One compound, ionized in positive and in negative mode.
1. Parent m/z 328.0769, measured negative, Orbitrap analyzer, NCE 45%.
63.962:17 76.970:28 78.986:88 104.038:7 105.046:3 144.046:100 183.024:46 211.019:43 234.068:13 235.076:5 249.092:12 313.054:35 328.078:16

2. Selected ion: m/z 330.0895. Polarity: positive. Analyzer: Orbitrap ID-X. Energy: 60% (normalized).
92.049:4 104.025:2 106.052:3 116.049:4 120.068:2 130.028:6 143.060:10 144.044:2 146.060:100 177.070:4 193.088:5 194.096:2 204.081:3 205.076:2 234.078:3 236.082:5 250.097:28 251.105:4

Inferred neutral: 329.0842 from 328.0769 as [M-H]-; 329.0822 from 330.0895 as [M+H]+
{"formula": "C16H15N3O3S", "fragments": "from the [M-H]- precursor, 313.054 C15H11N3O3S-; 144.046 C9H6NO-; 78.986 CH3O2S-; 76.970 CHO2S-; 63.962 O2S-", "smiles": "Cc1nn(-c2ccc(NS(C)(=O)=O)cc2)c(=O)c2ccccc12"}
